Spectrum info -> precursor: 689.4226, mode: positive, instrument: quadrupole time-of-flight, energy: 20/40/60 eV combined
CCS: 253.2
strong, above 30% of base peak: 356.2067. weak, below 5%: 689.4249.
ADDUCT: [2M+Na]+
NEUTRAL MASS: 333.2165
FORMULA: C17H27N5O2
FRAGMENTS: 356.2067 C17H27N5NaO2+
